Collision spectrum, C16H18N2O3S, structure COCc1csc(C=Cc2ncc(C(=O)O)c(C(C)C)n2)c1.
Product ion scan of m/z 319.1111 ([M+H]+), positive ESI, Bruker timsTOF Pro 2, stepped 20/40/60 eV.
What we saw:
- 77.0394:25
- 80.0503:79
- 81.0578:59
- 94.0659:81
- 96.0814:56
- 148.0222:75
- 193.0763:25
- 194.0841:30
- 195.0921:43
- 213.0533:25
- 226.0679:42
- 227.0663:95
- 239.0819:96
- 248.0622:55
- 254.1056:125
- 269.0752:25
- 271.0543:62
- 272.0609:43
- 287.0859:999
- 319.1118:578
CCS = 185.1
